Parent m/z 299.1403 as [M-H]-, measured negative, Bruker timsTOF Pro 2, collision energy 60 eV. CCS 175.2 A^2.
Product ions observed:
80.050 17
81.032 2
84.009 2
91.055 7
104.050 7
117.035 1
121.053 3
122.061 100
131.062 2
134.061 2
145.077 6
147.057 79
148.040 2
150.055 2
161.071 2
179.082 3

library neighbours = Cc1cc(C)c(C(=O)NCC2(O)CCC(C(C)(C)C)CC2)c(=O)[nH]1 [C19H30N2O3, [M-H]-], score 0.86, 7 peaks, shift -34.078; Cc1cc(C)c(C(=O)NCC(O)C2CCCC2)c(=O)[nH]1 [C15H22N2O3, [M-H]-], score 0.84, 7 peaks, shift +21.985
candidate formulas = C17H20N2O3 (+0.6 ppm), C17H23ClF2 (+6.5 ppm), C8H25N6O2PS (-7.2 ppm), C10H25FN4OS2 (+7.3 ppm); 33 CHNOPSFCl formulas within 10 ppm
formula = C17H20N2O3
fragments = 147.057 C8H7N2O-, 122.061 C7H8NO-, 80.050 C5H6N-
smiles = Cc1cc(C)c(C(=O)NCC(O)Cc2ccccc2)c(=O)[nH]1
